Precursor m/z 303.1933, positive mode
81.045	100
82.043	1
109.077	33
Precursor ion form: [M+H]+. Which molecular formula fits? C15H22N6O. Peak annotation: 109.077 C6H9N2+, 81.045 C4H5N2+. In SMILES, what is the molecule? CCn1cc(CN2CCN(c3cncc(OC)n3)CC2)cn1. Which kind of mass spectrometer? Bruker timsTOF Pro 2. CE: 60 eV. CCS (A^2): 176.8.
